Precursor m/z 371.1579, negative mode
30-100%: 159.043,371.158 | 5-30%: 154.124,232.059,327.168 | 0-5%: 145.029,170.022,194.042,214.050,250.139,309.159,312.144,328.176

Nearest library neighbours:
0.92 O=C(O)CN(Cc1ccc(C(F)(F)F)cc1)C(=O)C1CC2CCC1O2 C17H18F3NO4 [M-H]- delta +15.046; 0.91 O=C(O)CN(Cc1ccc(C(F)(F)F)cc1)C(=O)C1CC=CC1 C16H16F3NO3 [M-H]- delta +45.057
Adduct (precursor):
[M-H]-
Neutral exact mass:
372.1661
Formula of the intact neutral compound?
C18H23F3N2O3
Peak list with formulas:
232.059 C10H9F3NO2-, 159.043 C8H6F3-, 154.124 C9H16NO-
Structural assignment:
O=C(C1CCN(C)C(C)C1)N(CC(=O)O)Cc1ccc(C(F)(F)F)cc1
MS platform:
Bruker timsTOF Pro 2
Energy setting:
20/40/60 eV combined
CCS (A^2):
213.0
